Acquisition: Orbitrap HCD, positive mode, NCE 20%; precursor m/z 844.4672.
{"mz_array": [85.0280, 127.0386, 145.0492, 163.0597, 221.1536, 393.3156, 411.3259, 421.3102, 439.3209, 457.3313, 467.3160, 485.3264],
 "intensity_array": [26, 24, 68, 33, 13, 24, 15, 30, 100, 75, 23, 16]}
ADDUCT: [M+NH4]+
NEUTRAL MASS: 826.4351
FORMULA: C42H66O16
PRECURSOR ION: C42H70NO16+
FRAGMENTS: 457.3313 C29H45O4+, 439.3209 C29H43O3+, 145.0492 C6H9O4+
CLASS: Lipids and lipid-like molecules > Prenol lipids > Terpene glycosides
SMILES: O=C(OC1OC(COC2OC(CO)C(O)C(O)C2O)C(O)C(O)C1O)C12CCC(C)C(C)(O)C1C1=CCC3C4(C)CCC(O)C(C)(C(=O)O)C4CCC3(C)C1(C)CC2
